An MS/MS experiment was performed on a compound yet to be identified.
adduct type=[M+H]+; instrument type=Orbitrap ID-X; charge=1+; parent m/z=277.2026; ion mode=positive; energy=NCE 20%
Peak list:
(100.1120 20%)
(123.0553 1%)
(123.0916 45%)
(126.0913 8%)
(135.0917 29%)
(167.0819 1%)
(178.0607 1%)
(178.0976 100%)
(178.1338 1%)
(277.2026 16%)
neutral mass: 276.1950
formula: C15H24N4O
smiles: N1(C(=O)NCc2cccnc2N(C)C)CCCCCC1
